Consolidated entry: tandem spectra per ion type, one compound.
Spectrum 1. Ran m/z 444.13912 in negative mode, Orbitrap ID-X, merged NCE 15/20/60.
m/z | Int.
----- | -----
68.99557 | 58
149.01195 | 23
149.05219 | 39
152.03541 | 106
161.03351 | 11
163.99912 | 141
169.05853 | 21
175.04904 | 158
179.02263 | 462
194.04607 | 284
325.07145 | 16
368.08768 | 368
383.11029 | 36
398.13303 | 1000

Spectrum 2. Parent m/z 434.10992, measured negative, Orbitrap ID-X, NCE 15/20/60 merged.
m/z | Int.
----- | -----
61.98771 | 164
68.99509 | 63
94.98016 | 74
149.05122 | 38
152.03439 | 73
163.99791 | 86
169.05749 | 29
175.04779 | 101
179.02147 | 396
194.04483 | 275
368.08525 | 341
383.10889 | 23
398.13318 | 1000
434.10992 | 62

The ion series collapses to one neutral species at 399.1409 from 444.13912 as [M+HCOO]-; 399.1405 from 434.10992 as [M+Cl]-.
{"formula": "C18H20F3N3O4", "fragments": "from the [M+Cl]- precursor, 398.13318 C18H19F3N3O4-, 368.08525 C16H13F3N3O4-, 68.99509 CF3-", "smiles": "COc1cc(NC(=O)Cn2nc(C(F)(F)F)c3c2CCC3)cc(OC)c1OC"}
